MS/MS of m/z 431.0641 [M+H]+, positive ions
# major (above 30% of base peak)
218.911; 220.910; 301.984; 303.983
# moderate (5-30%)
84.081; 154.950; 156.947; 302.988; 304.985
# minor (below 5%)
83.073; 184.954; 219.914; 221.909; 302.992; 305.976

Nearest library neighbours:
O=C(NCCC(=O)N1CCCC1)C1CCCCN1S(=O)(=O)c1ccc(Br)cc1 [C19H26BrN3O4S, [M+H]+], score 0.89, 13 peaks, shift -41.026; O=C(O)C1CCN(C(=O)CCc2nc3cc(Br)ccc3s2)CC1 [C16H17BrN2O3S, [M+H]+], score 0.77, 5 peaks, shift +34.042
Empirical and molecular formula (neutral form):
C17H23BrN2O4S
Tentative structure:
S(=O)(=O)(c1ccc(Br)cc1)N1CCCCC1C(=O)NCC1CCCO1
Which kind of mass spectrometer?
Bruker timsTOF Pro 2
Which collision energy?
40 eV
CCS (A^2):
191.5
